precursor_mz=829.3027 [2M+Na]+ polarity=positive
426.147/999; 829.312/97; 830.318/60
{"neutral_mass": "403.1566", "formula": "C20H25N3O4S", "instrument": "Bruker timsTOF Pro 2", "collision_energy": "20 eV", "ccs": "264.8"}
